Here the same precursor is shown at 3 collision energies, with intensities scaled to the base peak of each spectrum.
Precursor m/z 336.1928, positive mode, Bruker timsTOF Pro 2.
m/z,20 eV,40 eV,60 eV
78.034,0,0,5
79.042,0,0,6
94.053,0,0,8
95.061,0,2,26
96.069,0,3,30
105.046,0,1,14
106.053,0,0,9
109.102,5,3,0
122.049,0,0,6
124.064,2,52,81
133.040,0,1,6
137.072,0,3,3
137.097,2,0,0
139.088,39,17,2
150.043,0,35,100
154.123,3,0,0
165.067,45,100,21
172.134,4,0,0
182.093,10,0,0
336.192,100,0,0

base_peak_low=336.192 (C17H26N3O4+); base_peak_high=150.043 (C7H6N2O2+)
- Identify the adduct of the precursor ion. [M+H]+
- Assign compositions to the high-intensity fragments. 165.067 C8H9N2O2+; 150.043 C7H6N2O2+; 139.088 C7H11N2O+; 124.064 C6H8N2O+; 105.046 C6H5N2+; 96.069 C5H8N2+; 95.061 C5H7N2+
- Provide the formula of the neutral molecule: C17H25N3O4
- Which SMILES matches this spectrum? COc1ncc(C)cc1NC(=O)NC(C)C1CC(C(=O)O)C1(C)C
